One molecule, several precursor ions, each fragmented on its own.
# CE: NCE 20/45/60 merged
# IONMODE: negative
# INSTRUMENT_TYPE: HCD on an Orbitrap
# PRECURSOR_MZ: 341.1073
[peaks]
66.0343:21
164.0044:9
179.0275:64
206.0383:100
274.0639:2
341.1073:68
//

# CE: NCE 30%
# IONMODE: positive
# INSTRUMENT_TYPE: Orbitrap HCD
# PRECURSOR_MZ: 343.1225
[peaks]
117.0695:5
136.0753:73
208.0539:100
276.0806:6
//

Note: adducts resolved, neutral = 342.1146 from 341.1073 as [M-H]-; 342.1152 from 343.1225 as [M+H]+.
Q: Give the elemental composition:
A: C17H18N4O2S
Q: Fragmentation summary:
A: from the [M-H]- precursor, 206.0383 C9H8N3OS-; 179.0275 C8H7N2OS-; 66.0343 C4H4N-
Q: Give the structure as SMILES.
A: CC(=O)Nc1ccc2nc(NC(=O)CCCn3cccc3)sc2c1
